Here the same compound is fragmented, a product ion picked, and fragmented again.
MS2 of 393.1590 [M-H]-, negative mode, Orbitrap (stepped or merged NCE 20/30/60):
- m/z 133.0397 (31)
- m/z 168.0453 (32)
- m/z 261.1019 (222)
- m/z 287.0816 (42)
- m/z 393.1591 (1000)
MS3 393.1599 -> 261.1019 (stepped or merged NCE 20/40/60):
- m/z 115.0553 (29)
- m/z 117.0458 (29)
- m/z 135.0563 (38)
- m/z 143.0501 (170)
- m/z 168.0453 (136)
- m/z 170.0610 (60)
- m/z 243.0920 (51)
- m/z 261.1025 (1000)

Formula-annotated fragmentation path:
C26H21N2O2- -(C9H8O)-> C17H13N2O-
Formula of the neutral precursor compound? C26H22N2O2. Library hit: Salermide. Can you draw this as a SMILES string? c1cc(O)c(C=Nc2cccc(NC(=O)C(C)c3ccccc3)c2)c2ccccc12.
